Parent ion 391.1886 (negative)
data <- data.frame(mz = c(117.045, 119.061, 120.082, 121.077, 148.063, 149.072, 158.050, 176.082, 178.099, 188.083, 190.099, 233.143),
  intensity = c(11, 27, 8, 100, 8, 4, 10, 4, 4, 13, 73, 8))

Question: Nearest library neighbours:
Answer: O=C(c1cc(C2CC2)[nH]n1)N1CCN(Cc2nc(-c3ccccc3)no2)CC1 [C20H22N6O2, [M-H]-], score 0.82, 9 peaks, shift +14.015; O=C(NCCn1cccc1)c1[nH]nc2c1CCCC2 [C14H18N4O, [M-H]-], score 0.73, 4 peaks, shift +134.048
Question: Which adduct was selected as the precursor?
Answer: [M-H]-
Question: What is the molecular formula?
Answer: C21H24N6O2
Question: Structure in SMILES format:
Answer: C1CCc2c(n[nH]c2C(=O)N2CCN(Cc3nc(-c4ccccc4)no3)CC2)C1
Question: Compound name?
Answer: 3-{4-[(3-phenyl-1,2,4-oxadiazol-5-yl)methyl]piperazine-1-carbonyl}-4,5,6,7-tetrahydro-2H-indazole
Question: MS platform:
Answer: Bruker timsTOF Pro 2
Question: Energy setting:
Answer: 60 eV
Question: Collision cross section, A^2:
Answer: 211.1
